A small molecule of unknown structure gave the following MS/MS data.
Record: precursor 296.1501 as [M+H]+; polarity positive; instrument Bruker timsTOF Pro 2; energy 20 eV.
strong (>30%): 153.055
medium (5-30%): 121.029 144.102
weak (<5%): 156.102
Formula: C15H21NO5
Groups: ester; amide; alcohol; methoxy; furan
Smiles: COC(=O)c1cc(CN(C)C(=O)C2(CO)CCC2)oc1C
